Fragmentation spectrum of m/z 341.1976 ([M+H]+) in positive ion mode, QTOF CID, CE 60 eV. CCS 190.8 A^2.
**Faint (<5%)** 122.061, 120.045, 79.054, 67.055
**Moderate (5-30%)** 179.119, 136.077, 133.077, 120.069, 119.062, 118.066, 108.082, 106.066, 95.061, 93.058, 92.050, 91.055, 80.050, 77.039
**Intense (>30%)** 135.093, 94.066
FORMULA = C19H24N4O2
SMILES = Cn1ncc2c1CC(C(=O)N1CCN(c3ccccc3O)CC1)CC2
